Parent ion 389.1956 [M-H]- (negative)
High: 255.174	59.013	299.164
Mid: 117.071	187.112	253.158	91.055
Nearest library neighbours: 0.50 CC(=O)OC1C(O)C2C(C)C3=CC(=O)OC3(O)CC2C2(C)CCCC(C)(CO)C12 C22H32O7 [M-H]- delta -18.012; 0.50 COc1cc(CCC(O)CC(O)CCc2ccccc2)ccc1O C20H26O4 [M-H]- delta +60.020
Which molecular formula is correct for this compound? C22H30O6
Chemotaxonomic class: Lipids and lipid-like molecules > Prenol lipids > Diterpenoids
What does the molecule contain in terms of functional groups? carboxylic acid; ester; alcohol; furan
Candidate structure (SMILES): CC(=O)OC1C=C(C(=O)O)C2(CO)CCC(C)C(C)(CCc3ccoc3)C2C1
Known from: Baccharis halimifolia
Which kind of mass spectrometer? Orbitrap ID-X
Collision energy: NCE 60
